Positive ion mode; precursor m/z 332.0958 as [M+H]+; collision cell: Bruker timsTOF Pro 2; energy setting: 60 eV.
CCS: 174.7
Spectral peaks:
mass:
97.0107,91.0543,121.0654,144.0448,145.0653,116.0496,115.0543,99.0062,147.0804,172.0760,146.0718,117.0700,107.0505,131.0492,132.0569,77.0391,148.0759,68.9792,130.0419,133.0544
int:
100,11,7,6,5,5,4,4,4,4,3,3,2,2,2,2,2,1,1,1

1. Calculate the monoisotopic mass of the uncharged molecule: 331.0878
2. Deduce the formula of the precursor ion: C17H18NO4S+
3. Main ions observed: 121.0654 C8H9O+, 97.0107 C5H5S+, 91.0543 C7H7+
4. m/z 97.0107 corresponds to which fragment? C5H5S+
5. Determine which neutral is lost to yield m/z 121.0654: C9H9NO3S
6. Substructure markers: 91.0543 = benzyl/tropylium
7. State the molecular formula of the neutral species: C17H17NO4S
8. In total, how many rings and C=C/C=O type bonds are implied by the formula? 10
9. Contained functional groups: carboxylic acid, lactam, methoxy, benzene ring, thiophene
10. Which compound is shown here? 2-(4-methoxyphenyl)-5-oxo-1-[(thiophen-3-yl)methyl]pyrrolidine-3-carboxylic acid
11. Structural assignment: C(=O)(O)C1CC(=O)N(Cc2ccsc2)C1c1ccc(OC)cc1
